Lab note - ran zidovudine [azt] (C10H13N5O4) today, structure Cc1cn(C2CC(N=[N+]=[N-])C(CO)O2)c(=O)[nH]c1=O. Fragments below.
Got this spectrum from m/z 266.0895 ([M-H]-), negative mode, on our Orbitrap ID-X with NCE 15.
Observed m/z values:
> 30 % at m/z 41.9982, 223.0717.
5–30 % at m/z 42.0094, 193.0613, 266.0885.
≤ 5 % at m/z 125.0353.
